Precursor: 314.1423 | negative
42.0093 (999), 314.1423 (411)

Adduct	[M-H]-
Formula	C16H18FN5O
Name	1-butyl-N-{[5-(4-fluorophenyl)furan-2-yl]methyl}-1H-tetrazol-5-amine
Smiles	CCCCn1nnnc1NCc1ccc(-c2ccc(F)cc2)o1
Instrument	Orbitrap ID-X
Collision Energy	merged NCE 15/20/60
